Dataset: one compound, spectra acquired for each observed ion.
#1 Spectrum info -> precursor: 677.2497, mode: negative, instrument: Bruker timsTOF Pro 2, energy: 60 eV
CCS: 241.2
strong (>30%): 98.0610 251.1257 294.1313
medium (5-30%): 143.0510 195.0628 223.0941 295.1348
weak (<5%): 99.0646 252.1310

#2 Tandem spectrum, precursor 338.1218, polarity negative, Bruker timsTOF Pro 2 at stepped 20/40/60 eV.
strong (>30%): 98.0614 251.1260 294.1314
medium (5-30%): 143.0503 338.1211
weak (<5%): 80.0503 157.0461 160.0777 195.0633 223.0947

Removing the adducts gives 339.1285 from 677.2497 as [2M-H]-; 339.1291 from 338.1218 as [M-H]-.
Formula	C17H19F2NO4
Fragments	from the [M-H]- precursor, 294.1314 C16H18F2NO2-, 195.0633 C11H9F2O-, 143.0503 C10H7O-, 98.0614 C5H8NO-
Smiles	O=C(O)C1(C(=O)NC2CCCc3cc(OC(F)F)ccc32)CCC1
